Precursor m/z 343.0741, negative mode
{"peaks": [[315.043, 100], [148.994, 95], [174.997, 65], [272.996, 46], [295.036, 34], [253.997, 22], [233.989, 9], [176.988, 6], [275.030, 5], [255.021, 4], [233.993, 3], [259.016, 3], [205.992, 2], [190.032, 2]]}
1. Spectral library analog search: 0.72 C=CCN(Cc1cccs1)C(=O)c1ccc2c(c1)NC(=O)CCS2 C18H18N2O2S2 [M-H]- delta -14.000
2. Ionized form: [M-H]-
3. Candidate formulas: C17H19ClF2OS (+0.2 ppm), C15H15F3N2O2S (+2.2 ppm), C11H19Cl2F5N2 (-9.2 ppm), C11H11F3N8S (+10.0 ppm); 112 CHNOPSFCl formulas within 10 ppm
4. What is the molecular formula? C15H15F3N2O2S
5. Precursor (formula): C15H14F3N2O2S-
6. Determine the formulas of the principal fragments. 315.043 C13H10F3N2O2S-, 295.036 C13H9F2N2O2S-, 275.030 C13H8FN2O2S-, 272.996 C10H4F3N2O2S-, 255.021 C11H6F3N2S-, 253.997 C10H4F2N2O2S-, 176.988 C8H3NO2S-, 148.994 C7H3NOS-
7. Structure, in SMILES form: C=CCN(CC(F)(F)F)C(=O)c1ccc2c(c1)NC(=O)CCS2
8. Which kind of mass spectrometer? Bruker timsTOF Pro 2
9. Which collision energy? 40 eV
10. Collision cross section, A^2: 178.0
